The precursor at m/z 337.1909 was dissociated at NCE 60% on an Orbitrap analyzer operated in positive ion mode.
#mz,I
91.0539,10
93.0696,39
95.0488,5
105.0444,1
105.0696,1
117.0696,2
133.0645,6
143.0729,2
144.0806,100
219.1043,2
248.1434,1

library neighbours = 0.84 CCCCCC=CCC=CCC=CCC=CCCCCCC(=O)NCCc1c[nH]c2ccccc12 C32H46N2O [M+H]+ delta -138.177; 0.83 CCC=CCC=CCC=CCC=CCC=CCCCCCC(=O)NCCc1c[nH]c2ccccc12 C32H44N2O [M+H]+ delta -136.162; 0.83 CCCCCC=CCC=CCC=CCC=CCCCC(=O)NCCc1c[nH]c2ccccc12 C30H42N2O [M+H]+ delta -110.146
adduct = [M+H]+
candidate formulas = C21H24N2O2 (-0.5 ppm), C11H22F2N8O2 (+0.7 ppm), C8H23F3N8O3 (-2.7 ppm); 15 CHNOPSFCl formulas within 5 ppm
formula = C21H24N2O2
np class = Alkaloids / Tryptophan alkaloids
smiles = c1ccc2[nH]c3c(c2c1)CCN1CC2C=C(CC)C1C3(C(=O)OC)C2
name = Catharanthine
